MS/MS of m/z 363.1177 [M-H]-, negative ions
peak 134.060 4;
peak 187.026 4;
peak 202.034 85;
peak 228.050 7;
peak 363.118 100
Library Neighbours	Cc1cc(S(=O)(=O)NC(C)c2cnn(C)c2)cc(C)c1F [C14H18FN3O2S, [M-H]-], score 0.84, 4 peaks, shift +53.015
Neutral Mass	364.1259
Formula	C16H15F3N6O
Precursor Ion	C16H14F3N6O-
Fragments	228.050 C8H5F3N5-; 202.034 C6H3F3N5-; 187.026 C6H2F3N4-; 134.060 C8H8NO-
Smiles	c12ccc(N3CCN(c4ccccc4O)CC3)nn1c(C(F)(F)F)nn2
Instrument	Bruker timsTOF Pro 2
Collision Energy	20 eV
Ccs	203.9
